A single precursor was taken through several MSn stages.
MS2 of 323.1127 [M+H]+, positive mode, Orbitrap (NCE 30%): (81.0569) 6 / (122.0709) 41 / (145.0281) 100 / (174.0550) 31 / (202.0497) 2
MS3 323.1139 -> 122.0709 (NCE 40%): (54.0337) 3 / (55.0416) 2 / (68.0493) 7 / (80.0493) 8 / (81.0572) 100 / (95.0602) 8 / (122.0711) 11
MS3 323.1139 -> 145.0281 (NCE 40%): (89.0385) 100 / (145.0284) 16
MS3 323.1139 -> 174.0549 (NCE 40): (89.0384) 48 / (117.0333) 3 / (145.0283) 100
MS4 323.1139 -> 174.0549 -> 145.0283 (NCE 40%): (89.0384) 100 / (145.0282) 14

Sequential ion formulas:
C17H15N4O3+ -(C11H7NO3)-> C6H8N3+
C17H15N4O3+ -(C8H10N4O)-> C9H5O2+
C17H15N4O3+ -(C7H7N3O)-> C10H8NO2+ -(CH3N)-> C9H5O2+
- Assigned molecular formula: C17H14N4O3
- Compound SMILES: Cn1cccc1-c1noc(CNC(=O)c2cc3ccccc3o2)n1
